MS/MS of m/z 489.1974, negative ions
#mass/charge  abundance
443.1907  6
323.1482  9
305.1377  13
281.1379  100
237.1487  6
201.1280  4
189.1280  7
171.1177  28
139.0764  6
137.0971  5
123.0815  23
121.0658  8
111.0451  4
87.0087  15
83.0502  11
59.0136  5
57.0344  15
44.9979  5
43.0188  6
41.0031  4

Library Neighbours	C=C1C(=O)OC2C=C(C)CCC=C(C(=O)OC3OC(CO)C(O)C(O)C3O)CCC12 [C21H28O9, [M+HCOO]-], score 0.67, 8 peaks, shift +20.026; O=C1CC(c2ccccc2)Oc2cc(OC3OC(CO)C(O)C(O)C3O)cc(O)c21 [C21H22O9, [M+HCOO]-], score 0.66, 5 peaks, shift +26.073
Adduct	[M+HCOO]-
Formula	C21H32O10
Class	Prenol lipids / Sesquiterpenoids
Smiles	CC(C=CC1(O)C2(C)COC1(C)CC(O)C2)=CC(=O)OC1OC(CO)C(O)C(O)C1O
Instrument	Orbitrap ID-X, MSn scans merged into one pseudo-MS2
Collision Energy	merged NCE 15/20/40/60
